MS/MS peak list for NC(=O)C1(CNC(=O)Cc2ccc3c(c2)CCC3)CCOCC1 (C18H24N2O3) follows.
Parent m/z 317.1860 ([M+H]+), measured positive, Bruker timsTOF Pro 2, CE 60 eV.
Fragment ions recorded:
30-100%: 91.054 [C7H7+], 131.086 [C10H11+] | 5-30%: 97.065 [C6H9O+], 115.055 [C9H7+], 116.062 [C9H8+], 129.071 [C10H9+] | 0-5%: 77.039 [C6H5+], 79.054 [C6H7+], 96.080 [C6H10N+], 103.055 [C8H7+], 128.062 [C10H8+], 160.112 [C11H14N+]
Collision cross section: 176.7
